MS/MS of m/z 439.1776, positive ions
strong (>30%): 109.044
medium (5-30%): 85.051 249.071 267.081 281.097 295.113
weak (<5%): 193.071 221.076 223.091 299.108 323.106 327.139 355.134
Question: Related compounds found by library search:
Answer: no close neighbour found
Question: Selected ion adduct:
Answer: [M+H]+
Question: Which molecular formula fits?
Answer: C23H23FN4O4
Question: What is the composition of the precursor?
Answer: C23H24FN4O4+
Question: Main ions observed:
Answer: 281.097 C18H14FO2+, 109.044 C7H6F+, 85.051 C2H5N4+
Question: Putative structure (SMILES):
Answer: O=C(OC)C1=C(C)Nc2ncnn2C1c1ccc(OCc2ccccc2F)c(OCC)c1
Question: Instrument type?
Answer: Orbitrap ID-X
Question: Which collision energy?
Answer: NCE 30%
